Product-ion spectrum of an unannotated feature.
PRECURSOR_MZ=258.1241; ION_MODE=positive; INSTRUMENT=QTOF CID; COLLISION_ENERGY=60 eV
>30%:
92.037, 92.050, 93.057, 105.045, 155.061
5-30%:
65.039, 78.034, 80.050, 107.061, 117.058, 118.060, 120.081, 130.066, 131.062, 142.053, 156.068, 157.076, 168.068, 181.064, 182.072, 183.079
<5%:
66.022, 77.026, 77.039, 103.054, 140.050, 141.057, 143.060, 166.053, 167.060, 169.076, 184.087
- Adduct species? [M+H]+
- What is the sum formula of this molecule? C14H15N3O2
- Substructures: carboxylic acid; aniline nitrogen; pyridine
- Canonical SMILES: CCN(Cc1ccccn1)c1cccc(C(=O)O)n1
